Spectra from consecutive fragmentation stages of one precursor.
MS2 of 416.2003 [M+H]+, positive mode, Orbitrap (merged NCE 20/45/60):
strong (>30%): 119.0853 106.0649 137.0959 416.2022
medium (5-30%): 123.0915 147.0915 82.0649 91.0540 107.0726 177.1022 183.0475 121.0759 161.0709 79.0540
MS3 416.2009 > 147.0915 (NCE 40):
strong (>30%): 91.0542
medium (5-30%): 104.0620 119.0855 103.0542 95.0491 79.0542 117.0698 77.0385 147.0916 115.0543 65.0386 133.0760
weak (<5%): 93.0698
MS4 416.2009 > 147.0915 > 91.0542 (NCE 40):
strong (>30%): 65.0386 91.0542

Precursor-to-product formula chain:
C22H30N3O3S+ -(C13H19NO3S)-> C9H11N2+ -(C2H4N2)-> C7H7+
Proposed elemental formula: C22H29N3O3S. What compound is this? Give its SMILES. Cc1cc(C)c(S(=O)(=O)N2CCC(C(=O)NCc3ccc(C)nc3)CC2)c(C)c1.
